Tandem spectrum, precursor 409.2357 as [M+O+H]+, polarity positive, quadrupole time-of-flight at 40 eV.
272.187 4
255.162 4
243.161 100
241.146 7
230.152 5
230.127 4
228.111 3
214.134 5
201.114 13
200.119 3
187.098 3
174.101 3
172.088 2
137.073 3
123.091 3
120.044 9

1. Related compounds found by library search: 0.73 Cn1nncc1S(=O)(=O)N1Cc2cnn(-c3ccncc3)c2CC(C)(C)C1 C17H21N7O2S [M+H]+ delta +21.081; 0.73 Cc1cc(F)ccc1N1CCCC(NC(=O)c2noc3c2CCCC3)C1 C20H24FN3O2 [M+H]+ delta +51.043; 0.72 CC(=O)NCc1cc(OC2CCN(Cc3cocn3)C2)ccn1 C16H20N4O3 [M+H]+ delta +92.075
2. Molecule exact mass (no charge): 392.2325
3. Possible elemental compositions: C21H33ClN4O (-2.0 ppm), C22H28N6O (+2.7 ppm), C18H33F5O3 (-3.8 ppm), C14H27F3N10 (-9.5 ppm); 47 CHNOPSFCl formulas within 10 ppm
4. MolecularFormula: C22H28N6O
5. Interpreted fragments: 272.187 C15H22N5+; 255.162 C15H19N4+; 243.161 C14H19N4+; 241.146 C14H17N4+; 230.127 C13H16N3O+; 214.134 C13H16N3+; 201.114 C11H13N4+; 120.044 C7H6NO+
6. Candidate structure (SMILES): n1c(C2CN(C)CC23CN(C(=O)Cc2ccncc2)C3)ccnc1N1CCCC1
